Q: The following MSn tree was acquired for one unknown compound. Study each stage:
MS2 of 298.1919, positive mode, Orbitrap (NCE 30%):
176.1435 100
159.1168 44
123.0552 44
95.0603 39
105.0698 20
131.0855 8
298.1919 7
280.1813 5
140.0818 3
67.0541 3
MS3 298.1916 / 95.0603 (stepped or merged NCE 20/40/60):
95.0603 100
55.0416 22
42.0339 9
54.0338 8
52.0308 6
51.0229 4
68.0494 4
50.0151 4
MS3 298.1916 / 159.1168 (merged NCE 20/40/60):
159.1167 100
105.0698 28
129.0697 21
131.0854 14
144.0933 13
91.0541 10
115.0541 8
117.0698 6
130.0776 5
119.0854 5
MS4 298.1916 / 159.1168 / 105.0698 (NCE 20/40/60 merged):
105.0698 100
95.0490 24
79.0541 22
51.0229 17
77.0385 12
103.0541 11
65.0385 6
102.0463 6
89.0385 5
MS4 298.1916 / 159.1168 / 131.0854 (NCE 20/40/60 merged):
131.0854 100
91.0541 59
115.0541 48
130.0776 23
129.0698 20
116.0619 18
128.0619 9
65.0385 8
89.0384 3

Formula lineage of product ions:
C18H24N3O+, minus C13H17NO gives C5H7N2+
C18H24N3O+, minus C6H9N3O gives C12H15+, minus C4H6 gives C8H9+
C18H24N3O+, minus C6H9N3O gives C12H15+, minus C2H4 gives C10H11+
Adduct	[M+H]+
Formula	C18H23N3O
Smiles	Cc1ccc(C2CCCCN2C(=O)Cc2ccn(C)n2)cc1
